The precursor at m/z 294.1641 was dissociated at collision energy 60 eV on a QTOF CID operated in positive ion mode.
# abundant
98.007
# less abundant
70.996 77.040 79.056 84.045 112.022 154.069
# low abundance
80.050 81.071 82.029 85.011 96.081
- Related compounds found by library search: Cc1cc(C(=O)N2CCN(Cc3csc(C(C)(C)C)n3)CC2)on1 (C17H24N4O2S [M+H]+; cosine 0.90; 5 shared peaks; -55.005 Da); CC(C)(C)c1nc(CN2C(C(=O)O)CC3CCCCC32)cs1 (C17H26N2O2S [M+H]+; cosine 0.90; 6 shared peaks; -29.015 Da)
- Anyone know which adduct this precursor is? [M+H]+
- What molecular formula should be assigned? C15H23N3OS
- Proposed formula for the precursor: C15H24N3OS+
- Report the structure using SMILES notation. C=CCN(CC=C)C(=O)NCc1csc(C(C)(C)C)n1
- What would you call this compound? 1-[(2-tert-butyl-1,3-thiazol-4-yl)methyl]-3,3-bis(prop-2-en-1-yl)urea
